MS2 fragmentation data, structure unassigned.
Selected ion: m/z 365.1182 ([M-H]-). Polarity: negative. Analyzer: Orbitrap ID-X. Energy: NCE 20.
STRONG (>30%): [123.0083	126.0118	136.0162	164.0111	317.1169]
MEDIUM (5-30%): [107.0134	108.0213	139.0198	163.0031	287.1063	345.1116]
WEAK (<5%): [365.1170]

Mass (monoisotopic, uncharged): 366.1267
Q: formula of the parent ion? C22H18FO4-
Major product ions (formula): 164.0111 C8H4O4-, 136.0162 C7H4O3-, 126.0118 C6H3FO2-
Which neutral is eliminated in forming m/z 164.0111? C14H14F
From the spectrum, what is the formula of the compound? C22H19FO4
Index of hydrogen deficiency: 13
Enter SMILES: c1(-c2cccc(COc3ccc(OCC(=O)O)c(F)c3)c2)ccccc1C
